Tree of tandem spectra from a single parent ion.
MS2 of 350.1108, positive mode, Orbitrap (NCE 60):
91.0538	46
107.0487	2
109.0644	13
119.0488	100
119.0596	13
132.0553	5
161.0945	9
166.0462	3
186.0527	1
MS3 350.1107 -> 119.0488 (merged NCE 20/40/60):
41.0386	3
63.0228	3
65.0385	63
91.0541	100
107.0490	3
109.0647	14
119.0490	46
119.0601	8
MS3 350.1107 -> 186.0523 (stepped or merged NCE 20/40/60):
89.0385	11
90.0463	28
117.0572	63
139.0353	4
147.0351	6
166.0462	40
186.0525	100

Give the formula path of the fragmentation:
C17H15F3N3O2+ -(C9H8F3N3O)-> C8H7O+
C17H15F3N3O2+ -(C8H8N2O2)-> C9H7F3N+
In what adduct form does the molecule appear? [M+H]+
Neutral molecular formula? C17H14F3N3O2
Annotation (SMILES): Cc1cccc(C(=O)N2N=C(c3ccncc3)CC2(O)C(F)(F)F)c1
